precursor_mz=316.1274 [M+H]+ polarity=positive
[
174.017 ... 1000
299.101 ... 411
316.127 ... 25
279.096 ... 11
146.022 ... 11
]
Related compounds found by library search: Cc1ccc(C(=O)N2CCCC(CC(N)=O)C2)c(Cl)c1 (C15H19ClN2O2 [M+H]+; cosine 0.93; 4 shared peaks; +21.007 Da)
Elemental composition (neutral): C14H16F3N3O2
Peak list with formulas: 299.101 C14H14F3N2O2+, 174.017 C7H3F3NO+
What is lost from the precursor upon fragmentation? H3N (ammonia) to 299.101
Report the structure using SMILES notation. NC(=O)C1CCCC(NC(=O)c2cccnc2C(F)(F)F)C1
MS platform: Bruker timsTOF Pro 2
CE: 20 eV
CCS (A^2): 164.4
